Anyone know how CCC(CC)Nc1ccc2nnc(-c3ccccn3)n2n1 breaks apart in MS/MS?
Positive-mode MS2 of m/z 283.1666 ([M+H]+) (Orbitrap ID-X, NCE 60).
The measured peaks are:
#m/z | norm. int. | annotation
54.0338 | 100 | C3H4N+
81.0447 | 10 | 
96.0444 | 15 | 
105.0447 | 24 | 
107.0604 | 7 | 
158.0712 | 6 | 
198.0774 | 8 | C10H8N5+
213.0884 | 63 | C10H9N6+
